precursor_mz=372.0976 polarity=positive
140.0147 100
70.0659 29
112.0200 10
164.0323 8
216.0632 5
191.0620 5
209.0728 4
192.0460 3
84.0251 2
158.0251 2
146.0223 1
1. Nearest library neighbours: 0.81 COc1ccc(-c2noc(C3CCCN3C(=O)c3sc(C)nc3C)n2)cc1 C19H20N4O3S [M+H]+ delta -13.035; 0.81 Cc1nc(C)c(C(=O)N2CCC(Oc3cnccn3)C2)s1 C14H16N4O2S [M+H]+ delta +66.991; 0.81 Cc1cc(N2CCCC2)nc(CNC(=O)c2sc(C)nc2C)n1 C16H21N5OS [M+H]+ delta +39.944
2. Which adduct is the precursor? [M+H]+
3. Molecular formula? C16H13F4N3O3
4. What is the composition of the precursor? C16H14F4N3O3+
5. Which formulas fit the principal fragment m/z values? 216.0632 C10H9F3NO+, 191.0620 C10H8FN2O+, 164.0323 C6H5F3NO+, 140.0147 C6H3FNO2+, 70.0659 C4H8N+
6. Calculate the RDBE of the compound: 10
7. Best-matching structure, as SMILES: C1CN(C(=O)c2cc(F)cnc2O)CC1Oc1ccc(C(F)(F)F)cn1
8. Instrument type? Bruker timsTOF Pro 2
9. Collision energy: 40 eV
10. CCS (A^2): 175.8
